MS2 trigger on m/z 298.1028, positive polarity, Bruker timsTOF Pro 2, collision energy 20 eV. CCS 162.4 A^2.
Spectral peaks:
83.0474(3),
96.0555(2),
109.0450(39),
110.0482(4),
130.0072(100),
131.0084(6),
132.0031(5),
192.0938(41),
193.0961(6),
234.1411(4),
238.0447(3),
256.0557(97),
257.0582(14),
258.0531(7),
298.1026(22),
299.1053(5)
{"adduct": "[M+H]+", "neutral_mass": "297.0947", "precursor_ion": "C13H17FN3O2S+", "diagnostic_ions": "109.0450 = fluorobenzyl", "formula": "C13H16FN3O2S", "groups": "aniline nitrogen, sulfonamide, benzene ring, pyrazole, aryl fluoride", "smiles": "S(=O)(=O)(Cc1cccc(F)c1)Nc1ccnn1C(C)C"}
